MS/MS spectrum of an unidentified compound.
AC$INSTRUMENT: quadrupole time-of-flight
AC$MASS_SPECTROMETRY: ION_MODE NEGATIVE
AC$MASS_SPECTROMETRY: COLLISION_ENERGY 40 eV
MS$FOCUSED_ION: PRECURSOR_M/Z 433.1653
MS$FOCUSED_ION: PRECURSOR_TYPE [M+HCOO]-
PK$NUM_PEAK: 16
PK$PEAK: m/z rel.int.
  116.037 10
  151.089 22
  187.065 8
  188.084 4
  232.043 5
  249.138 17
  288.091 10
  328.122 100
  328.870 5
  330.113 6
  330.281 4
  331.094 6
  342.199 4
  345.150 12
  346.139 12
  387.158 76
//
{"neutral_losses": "CH2O2 (formic acid from the adduct) to 387.158", "formula": "C20H25ClN4O2", "smiles": "CC(=O)NCC1CCn2ncc(C(=O)N(C)C(C)c3cccc(Cl)c3)c2C1"}
